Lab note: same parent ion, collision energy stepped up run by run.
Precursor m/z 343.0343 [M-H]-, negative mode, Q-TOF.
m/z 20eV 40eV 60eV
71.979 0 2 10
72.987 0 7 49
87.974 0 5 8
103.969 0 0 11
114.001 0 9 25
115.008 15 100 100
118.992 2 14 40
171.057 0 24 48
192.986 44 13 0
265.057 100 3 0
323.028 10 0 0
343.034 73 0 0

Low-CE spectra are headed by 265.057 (C11H10FN4OS-); high-CE spectra are headed by 115.008 (C2H3N4S-).
- Base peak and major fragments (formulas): 265.057 C11H10FN4OS-, 192.986 C3H5N4O2S2-, 115.008 C2H3N4S-
- Formula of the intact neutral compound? C12H13FN4O3S2
- Best-matching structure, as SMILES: CC(C(=O)Nc1nnc(NS(C)(=O)=O)s1)c1ccccc1F
- What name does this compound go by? 2-(2-fluorophenyl)-N-(5-methanesulfonamido-1,3,4-thiadiazol-2-yl)propanamide
